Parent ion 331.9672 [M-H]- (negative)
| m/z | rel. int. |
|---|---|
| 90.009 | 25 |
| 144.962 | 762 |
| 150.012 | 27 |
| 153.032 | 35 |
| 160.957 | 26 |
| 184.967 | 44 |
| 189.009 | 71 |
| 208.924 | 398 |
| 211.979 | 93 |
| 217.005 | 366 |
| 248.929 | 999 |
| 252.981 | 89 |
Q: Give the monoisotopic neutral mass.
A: 332.9742
Q: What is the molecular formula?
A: C11H9Cl2N3O3S
Q: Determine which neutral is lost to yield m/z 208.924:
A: C5H5N3O
Q: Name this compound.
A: 2,3-dichloro-N-(5-methoxypyrimidin-2-yl)benzene-1-sulfonamide
Q: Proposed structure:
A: COc1cnc(NS(=O)(=O)c2cccc(Cl)c2Cl)nc1
Q: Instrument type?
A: Bruker timsTOF Pro 2
Q: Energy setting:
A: 40 eV
Q: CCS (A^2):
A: 178.3
